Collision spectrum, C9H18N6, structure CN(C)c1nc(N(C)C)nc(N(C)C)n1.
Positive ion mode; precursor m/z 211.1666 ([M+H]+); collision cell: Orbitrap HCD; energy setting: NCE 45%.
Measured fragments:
71.060 100
96.055 78
211.166 56 C9H19N6+
168.124 5 C7H14N5+
209.151 4
181.119 3 C7H13N6+
